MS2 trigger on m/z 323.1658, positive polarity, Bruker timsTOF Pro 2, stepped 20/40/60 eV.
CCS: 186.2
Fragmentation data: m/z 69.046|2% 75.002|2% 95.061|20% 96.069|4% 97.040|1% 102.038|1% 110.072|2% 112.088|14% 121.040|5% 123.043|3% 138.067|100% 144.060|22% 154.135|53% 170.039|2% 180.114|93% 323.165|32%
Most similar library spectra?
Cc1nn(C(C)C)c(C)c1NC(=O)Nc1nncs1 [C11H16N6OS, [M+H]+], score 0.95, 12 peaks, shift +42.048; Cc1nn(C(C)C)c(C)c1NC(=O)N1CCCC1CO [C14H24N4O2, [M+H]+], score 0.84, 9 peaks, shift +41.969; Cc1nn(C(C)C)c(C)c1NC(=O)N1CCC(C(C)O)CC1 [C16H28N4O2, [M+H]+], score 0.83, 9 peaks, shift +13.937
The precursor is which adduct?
[M+H]+
Formula:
C14H22N6OS
Notes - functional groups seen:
urea; pyrazole
Deduced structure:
Cc1nn(C(C)C)c(C)c1NC(=O)Nc1nnc(C(C)C)s1
